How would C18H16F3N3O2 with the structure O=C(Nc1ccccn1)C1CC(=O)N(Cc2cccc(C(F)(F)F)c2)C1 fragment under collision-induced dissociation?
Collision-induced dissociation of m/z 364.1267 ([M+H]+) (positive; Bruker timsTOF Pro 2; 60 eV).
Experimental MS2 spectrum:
LARGE (> 30 %): 131.061; 159.043 [C8H6F3+]. MEDIUM (5–30 %): 78.034 [C5H4N+]; 95.061 [C5H7N2+]; 107.061 [C6H7N2+]; 109.046; 149.072. SMALL (≤ 5 %): 139.036 [C8H5F2+].
Ion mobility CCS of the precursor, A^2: 174.6
